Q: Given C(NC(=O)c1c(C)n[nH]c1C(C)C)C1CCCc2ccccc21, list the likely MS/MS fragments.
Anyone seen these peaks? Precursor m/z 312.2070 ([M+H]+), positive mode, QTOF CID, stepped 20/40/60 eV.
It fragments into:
over 30%: 312.2079 [C19H26N3O+]
5 to 30%: 83.0612 [C4H7N2+], 91.0549 [C7H7+], 109.0402 [C5H5N2O+], 109.0765 [C6H9N2+], 117.0704 [C9H9+], 125.1080 [C7H13N2+], 145.1018 [C11H13+], 151.0872 [C8H11N2O+]
up to 5%: 105.0704 [C8H9+], 115.0546 [C9H7+], 130.0784 [C10H10+]
